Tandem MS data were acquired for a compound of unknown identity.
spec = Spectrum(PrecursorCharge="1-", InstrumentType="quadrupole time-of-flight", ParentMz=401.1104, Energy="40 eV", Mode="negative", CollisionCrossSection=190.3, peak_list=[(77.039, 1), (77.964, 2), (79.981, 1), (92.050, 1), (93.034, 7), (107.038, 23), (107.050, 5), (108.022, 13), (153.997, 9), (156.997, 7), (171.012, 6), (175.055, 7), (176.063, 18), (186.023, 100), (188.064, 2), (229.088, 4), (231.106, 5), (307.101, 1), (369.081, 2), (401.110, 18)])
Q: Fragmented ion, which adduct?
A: [M-H]-
Q: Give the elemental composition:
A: C19H19FN4O3S
Q: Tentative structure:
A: COc1ccccc1S(=O)(=O)NC1CCc2nnc(-c3ccc(F)cc3)n2C1
